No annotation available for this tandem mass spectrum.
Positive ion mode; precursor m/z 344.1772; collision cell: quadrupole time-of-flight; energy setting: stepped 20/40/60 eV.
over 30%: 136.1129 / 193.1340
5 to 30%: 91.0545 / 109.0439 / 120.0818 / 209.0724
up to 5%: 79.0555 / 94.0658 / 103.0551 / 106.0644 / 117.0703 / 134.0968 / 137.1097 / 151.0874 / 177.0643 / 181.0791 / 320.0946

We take [M+H]+, so the intact neutral weighs 344.1772 - 1.0073 = 343.1699 Da.
A 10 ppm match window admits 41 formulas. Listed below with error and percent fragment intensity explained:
C19H22FN3O2 +0.9 ppm, 99%
C12H22FN9S -1.1 ppm, 99%
C16H23F2N3O3 -2.4 ppm, 99%
C19H22FN3O2 and C12H22FN9S tie on the fragments. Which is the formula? C19H22FN3O2 (+0.9 ppm, RDBE 10).
Peak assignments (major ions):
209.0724 C10H10FN2O2+, loss of C9H13N
193.1340 C11H17N2O+, loss of C8H6FNO
134.0968 C9H12N+, loss of C10H11FN2O2
109.0439 C7H6F+, loss of C12H17N3O2; fluorobenzyl
91.0545 C7H7+, loss of C12H16FN3O2; benzyl/tropylium
Product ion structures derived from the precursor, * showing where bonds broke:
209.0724 *C(=O)CNC(=O)NCc1ccc(F)cc1
193.1340 *NCC(=O)Nc1ccccc1C(C)C
134.0968 *Nc1ccccc1C(C)C
109.0439 *Cc1ccc(F)cc1
Formula C19H22FN3O2 - structure CC(C)c1ccccc1NC(=O)CNC(=O)NCc1ccc(F)cc1.
